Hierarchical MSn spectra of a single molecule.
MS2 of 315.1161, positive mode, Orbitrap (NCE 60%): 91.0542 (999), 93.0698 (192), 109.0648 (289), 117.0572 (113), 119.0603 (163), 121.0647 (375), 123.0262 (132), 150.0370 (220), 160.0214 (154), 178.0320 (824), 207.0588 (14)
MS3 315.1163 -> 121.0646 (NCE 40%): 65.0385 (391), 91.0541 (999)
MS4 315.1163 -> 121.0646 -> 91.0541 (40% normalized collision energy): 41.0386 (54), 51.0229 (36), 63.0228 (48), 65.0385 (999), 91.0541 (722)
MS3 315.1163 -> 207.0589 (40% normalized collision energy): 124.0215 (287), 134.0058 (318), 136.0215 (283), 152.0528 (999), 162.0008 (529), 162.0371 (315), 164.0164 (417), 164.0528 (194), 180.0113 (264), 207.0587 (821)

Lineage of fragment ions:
C17H19N2O2S+ -(C9H10N2OS)-> C8H9O+ -(CH2O)-> C7H7+
C17H19N2O2S+ -(C7H8O)-> C10H11N2OS+
adduct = [M+H]+
formula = C17H18N2O2S
smiles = n1(CC)c(C(=O)NCc2ccccc2OC)cc2sccc21
name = 4-ETHYL-N-[(2-METHOXYPHENYL)METHYL]-4H-THIENO[3,2-B]PYRROLE-5-CARBOXAMIDE
